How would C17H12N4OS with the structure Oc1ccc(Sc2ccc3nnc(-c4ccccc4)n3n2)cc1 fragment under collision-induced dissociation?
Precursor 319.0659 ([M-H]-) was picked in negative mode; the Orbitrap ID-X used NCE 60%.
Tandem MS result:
high (30-100%): m/z 64.019; 116.050; 167.061; 195.067 [C11H7N4-]
mid (5-30%): m/z 40.019; 140.050; 168.056
low (0-5%): m/z 91.030
